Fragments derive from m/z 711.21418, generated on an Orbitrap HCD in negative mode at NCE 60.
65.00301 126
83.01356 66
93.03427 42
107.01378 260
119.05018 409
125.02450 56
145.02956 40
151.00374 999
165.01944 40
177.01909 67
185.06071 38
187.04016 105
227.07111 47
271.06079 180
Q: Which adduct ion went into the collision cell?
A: [M-H]-
Q: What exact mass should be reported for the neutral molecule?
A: 712.2215
Q: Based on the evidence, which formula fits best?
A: C32H40O18
Q: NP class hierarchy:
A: Shikimates and Phenylpropanoids > Flavonoids
Q: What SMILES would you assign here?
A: CC1OC(OC2C(Oc3cc(O)c4c(c3)OC(c3ccc(O)cc3)CC4=O)OC(COC3OCC(O)C(O)C3O)C(O)C2O)C(O)C(O)C1O
Q: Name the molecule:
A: Theaflavanoside II
Q: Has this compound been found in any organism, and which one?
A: Camellia sinensis
